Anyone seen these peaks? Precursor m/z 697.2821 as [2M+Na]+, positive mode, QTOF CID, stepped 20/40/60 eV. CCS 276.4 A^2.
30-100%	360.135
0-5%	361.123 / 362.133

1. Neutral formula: C16H23N3O3S
